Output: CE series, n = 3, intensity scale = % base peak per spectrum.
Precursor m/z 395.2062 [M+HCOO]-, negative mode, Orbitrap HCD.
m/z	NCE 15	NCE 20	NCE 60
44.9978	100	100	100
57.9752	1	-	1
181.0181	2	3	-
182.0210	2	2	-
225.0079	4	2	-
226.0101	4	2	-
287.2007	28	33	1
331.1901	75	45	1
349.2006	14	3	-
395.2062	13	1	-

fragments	349.2006 C20H29O5-; 331.1901 C20H27O4-; 287.2007 C19H27O2-; 44.9978 CHO2-
formula	C20H30O5
np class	Terpenoids / Diterpenoids
name	Andrographolide
smiles	C=C1CCC2C(C)(CO)C(O)CCC2(C)C1CC=C1C(=O)OCC1O
